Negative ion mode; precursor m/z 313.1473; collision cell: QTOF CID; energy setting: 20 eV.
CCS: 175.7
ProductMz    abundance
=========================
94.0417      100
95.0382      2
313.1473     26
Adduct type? [M-H]-
Mass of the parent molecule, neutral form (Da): 314.1543
Predicted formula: C17H19FN4O
Which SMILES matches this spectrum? CC1(Cc2ccc(F)cc2)CCCN1C(=O)Nc1ccnnc1
